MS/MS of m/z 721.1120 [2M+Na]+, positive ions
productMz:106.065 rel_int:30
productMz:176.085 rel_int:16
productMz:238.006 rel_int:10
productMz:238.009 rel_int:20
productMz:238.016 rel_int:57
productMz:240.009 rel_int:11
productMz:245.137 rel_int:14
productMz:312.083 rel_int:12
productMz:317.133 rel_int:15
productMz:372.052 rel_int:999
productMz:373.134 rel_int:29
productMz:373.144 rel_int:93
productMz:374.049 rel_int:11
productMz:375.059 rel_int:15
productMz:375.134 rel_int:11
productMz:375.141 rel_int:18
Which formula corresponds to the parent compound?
C16H15NO6S
Hydrogen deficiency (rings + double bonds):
10
Propose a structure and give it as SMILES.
N(C(C(=O)O)c1ccccc1)S(=O)(=O)c1ccc2c(c1)OCCO2
Instrument:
Bruker timsTOF Pro 2
Collision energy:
stepped 20/40/60 eV
Collision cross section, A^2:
266.5
